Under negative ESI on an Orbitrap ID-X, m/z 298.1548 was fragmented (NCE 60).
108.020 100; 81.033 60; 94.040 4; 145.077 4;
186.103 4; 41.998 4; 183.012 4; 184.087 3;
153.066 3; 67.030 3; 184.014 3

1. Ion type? [M-H]-
2. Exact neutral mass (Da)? 299.1634
3. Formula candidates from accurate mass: C12H21F4N3O (0.0 ppm), C10H18FN9O (+0.8 ppm), C11H26ClN3O4 (+3.0 ppm), C17H21N3O2 (-4.3 ppm); 12 CHNOPSFCl formulas within 5 ppm
4. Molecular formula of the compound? C17H21N3O2
5. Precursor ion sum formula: C17H20N3O2-
6. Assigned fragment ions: 186.103 C11H12N3-, 108.020 C4H2N3O-, 94.040 C4H4N3-, 81.033 C3H3N3-, 41.998 CNO-
7. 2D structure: Cc1cccc(Cn2nccc2NC(=O)C2CCOCC2)c1
